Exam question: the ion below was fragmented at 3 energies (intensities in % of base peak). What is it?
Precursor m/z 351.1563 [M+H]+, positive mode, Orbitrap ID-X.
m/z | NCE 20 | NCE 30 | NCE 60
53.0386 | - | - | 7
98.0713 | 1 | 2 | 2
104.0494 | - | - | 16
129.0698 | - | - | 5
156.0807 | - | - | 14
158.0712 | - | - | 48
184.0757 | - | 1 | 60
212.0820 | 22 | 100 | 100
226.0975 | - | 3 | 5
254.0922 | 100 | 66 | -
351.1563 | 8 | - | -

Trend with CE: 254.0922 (C14H12N3O2+) dominant early, 212.0820 (C12H10N3O+) dominant late.
What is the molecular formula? C18H18N6O2. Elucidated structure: c12nc(C)c(CCC(=O)Nc3cnn(C)c3)c(=O)n1[nH]c1ccccc12. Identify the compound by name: EiM08-38283.
